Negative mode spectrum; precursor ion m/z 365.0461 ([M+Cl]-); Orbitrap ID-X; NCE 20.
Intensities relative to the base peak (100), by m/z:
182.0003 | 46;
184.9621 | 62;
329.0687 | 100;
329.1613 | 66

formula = C17H15ClN2O3
fragments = 329.0687 C17H14ClN2O3-
groups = amide; benzene ring; aryl chloride
smiles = CC(NC(=O)Cn1c(=O)oc2ccc(Cl)cc21)c1ccccc1
